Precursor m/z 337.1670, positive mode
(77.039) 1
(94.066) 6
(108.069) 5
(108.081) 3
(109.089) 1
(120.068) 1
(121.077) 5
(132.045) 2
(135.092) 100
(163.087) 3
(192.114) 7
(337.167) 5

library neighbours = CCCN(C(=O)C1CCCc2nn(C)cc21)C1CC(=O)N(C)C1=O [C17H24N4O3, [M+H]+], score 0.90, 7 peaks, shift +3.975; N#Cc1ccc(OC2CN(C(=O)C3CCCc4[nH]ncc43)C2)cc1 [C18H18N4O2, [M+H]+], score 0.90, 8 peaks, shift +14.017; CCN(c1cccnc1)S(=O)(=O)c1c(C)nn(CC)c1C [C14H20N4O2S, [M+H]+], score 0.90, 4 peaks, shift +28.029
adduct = [M+H]+
neutral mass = 336.1586
candidate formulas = C16H29FO2S2 (+1.3 ppm), C11H22ClFN8O (+2.4 ppm), C11H24F4N4OS (-2.9 ppm), C19H20N4O2 (+3.3 ppm); 41 CHNOPSFCl formulas within 10 ppm
formula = C19H20N4O2
smiles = Cn1cc2c(n1)CCCC2C(=O)N1CC(Oc2ccc(C#N)cc2)C1
instrument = Bruker timsTOF Pro 2
collision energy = 40 eV
ccs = 191.9
